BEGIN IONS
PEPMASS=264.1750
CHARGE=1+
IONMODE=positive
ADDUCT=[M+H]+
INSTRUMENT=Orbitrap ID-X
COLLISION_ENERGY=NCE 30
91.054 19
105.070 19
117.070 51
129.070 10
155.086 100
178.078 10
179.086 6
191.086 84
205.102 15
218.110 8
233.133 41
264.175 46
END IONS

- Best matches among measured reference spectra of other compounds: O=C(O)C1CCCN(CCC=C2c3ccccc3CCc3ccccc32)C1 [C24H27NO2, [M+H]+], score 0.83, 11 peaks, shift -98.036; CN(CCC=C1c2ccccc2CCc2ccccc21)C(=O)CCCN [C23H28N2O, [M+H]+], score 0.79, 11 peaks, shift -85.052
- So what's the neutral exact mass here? 263.1674
- From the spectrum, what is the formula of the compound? C19H21N
- Signature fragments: 91.054 = benzyl/tropylium
- Compound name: protriptyline
- Proposed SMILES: CNCCCC1c2ccccc2C=Cc2ccccc21
